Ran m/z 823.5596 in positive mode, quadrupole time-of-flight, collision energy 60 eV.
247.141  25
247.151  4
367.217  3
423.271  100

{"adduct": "[2M+Na]+", "formula": "C23H36N4O2", "smiles": "O=C(NC1CCCc2c1cnn2C(C)(C)C)C1CCCN1C(=O)C1CCCCC1", "name": "N-(1-tert-butyl-4,5,6,7-tetrahydro-1H-indazol-4-yl)-1-cyclohexanecarbonylpyrrolidine-2-carboxamide"}
